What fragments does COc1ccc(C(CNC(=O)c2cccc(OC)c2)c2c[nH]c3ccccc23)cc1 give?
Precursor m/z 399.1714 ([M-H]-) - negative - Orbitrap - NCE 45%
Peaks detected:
large, > 30 %: 41.998 [CNO-] 150.055 [C8H8NO2-] 220.075 [C15H10NO-]
medium, 5–30 %: 221.083 [C15H11NO-]
small, ≤ 5 %: 116.050 [C8H6N-]
